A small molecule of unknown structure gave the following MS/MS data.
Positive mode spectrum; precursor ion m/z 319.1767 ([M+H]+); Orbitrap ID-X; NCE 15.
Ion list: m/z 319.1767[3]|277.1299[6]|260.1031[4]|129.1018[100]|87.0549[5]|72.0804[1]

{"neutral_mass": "318.1692", "precursor_ion": "C16H23N4O3+", "fragments": "277.1299 C13H17N4O3+, 129.1018 C6H13N2O+, 87.0549 C3H7N2O+", "neutral_losses": "C3H6 (propene) to 277.1299", "formula": "C16H22N4O3", "rdbe": "8", "groups": "amide, tertiary amine, benzene ring", "smiles": "CCOc1ccc(-c2noc(CN(CC(N)=O)C(C)C)n2)cc1"}
